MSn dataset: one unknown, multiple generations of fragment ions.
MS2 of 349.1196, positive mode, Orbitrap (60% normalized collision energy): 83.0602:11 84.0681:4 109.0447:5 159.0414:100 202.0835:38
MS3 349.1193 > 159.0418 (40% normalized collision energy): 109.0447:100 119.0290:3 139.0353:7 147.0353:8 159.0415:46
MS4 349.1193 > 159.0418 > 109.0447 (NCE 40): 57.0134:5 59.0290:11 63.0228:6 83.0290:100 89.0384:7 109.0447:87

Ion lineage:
C15H20F3N2O2S+ -(C7H14N2O2S)-> C8H6F3+ -(CF2)-> C7H6F+
Q: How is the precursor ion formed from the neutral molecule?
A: [M+H]+
Q: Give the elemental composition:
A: C15H19F3N2O2S
Q: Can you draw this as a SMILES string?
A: C1CN(Cc2cccc(C(F)(F)F)c2)CCN1S(=O)(=O)C1CC1
